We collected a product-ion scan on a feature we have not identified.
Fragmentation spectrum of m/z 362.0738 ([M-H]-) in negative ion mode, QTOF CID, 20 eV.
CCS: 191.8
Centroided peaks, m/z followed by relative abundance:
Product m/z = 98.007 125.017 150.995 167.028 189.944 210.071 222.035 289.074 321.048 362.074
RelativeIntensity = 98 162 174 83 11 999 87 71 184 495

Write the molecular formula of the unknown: C17H18ClN3O2S. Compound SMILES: C1CN(C(=O)Cc2cccc(Cl)c2)CCN1C(=O)c1csnc1C.
